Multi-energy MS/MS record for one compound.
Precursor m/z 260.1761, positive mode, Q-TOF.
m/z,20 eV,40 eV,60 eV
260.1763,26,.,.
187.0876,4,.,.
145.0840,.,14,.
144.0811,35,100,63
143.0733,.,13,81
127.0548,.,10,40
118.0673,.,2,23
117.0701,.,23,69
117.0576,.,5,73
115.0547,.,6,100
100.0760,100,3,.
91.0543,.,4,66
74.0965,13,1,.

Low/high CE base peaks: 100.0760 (C5H10NO+) / 115.0547 (C9H7+).
Precursor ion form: [M+H]+
Key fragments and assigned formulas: 144.0811 C10H10N+, 143.0733 C10H9N+, 127.0548 C10H7+, 118.0673 C8H8N+, 117.0576 C8H7N+, 115.0547 C9H7+, 100.0760 C5H10NO+, 91.0543 C7H7+
Top-ranked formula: C15H21N3O
Connectivity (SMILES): CC(C)N(C)C(=O)NCCc1ccc2[nH]ccc2c1
